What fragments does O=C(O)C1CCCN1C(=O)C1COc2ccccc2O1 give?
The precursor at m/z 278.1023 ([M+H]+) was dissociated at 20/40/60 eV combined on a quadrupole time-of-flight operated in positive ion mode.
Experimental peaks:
70.065	15
77.039	11
79.055	4
81.034	7
96.081	5
107.050	15
109.029	7
116.071	7
135.045	100
204.103	39
232.098	97
278.103	29
Collision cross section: 158.1
